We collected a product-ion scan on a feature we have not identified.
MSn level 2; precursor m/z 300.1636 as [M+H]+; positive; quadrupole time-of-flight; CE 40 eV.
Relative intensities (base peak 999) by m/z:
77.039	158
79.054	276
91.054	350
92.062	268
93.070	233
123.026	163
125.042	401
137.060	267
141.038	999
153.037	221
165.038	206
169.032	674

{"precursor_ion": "C15H26NO3S+", "fragments": "169.032 C8H9O2S+, 165.038 C9H9OS+, 153.037 C8H9OS+, 141.038 C7H9OS+, 125.042 C7H9S+, 93.070 C7H9+, 92.062 C7H8+, 91.054 C7H7+", "formula": "C15H25NO3S", "smiles": "CCCOc1cc(C)c(C)cc1S(=O)(=O)N(CC)CC"}
